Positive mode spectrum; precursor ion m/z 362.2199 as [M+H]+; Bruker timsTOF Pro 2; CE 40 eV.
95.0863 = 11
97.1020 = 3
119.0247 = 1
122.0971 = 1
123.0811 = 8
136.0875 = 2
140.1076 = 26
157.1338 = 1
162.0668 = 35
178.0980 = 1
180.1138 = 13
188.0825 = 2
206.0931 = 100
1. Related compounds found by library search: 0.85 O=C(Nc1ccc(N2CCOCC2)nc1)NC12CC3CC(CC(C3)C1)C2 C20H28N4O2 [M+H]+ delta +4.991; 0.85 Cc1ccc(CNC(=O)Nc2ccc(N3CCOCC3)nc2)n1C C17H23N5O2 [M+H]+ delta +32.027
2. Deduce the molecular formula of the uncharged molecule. C18H27N5O3
3. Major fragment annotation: 206.0931 C10H12N3O2+; 180.1138 C9H14N3O+; 162.0668 C8H8N3O+; 140.1076 C8H14NO+; 123.0811 C8H11O+; 95.0863 C7H11+
4. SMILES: NC(=O)C1CCCCCC1NC(=O)Nc1ccc(N2CCOCC2)nc1
